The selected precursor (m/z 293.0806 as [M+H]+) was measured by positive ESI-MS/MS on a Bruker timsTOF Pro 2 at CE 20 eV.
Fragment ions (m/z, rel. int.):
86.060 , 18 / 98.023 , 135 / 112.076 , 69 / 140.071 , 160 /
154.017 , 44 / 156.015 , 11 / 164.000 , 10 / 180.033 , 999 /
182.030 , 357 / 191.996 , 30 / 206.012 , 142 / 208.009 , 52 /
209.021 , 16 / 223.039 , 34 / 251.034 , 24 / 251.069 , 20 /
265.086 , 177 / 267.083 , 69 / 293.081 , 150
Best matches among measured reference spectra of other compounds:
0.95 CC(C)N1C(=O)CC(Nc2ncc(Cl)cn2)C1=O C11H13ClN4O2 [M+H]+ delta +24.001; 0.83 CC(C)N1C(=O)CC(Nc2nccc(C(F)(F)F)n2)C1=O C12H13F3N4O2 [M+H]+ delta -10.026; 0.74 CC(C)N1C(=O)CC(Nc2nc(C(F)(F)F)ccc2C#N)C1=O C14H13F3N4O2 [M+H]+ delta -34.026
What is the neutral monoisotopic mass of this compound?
292.0727
Formulas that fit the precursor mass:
C13H13ClN4O2 (+2.1 ppm), C10H17Cl2F3N2 (+4.2 ppm), C10H13FN2O7 (+9.1 ppm); 58 CHNOPSFCl formulas within 10 ppm
Give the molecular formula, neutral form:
C13H13ClN4O2
Note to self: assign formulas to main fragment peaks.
265.086 C12H14ClN4O+; 206.012 C9H5ClN3O+; 180.033 C8H7ClN3+; 140.071 C7H10NO2+; 98.023 C4H4NO2+
What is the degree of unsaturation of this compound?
9
Which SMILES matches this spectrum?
N1(C(C)C)C(=O)CC(Nc2ncc(C#N)cc2Cl)C1=O
Compound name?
5-chloro-6-{[2,5-dioxo-1-(propan-2-yl)pyrrolidin-3-yl]amino}pyridine-3-carbonitrile
